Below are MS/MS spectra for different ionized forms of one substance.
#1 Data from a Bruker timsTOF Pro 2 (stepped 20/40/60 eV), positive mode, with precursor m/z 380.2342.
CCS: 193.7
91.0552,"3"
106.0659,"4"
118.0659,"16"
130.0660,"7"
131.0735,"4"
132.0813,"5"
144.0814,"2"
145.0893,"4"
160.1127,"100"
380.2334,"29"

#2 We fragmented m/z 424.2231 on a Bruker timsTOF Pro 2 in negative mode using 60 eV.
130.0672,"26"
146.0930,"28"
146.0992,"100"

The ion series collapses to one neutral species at 379.2269 from 380.2342 as [M+H]+, 379.2249 from 424.2231 as [M+HCOO]-.
Which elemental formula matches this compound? C23H29N3O2. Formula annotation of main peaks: from the [M+H]+ precursor, 160.1127 C11H14N+, 145.0893 C10H11N+, 132.0813 C9H10N+, 130.0660 C9H8N+, 118.0659 C8H8N+. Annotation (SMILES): N(CC)C(=O)c1ccc(CNC(=O)CCN2c3ccccc3CCC2C)cc1.
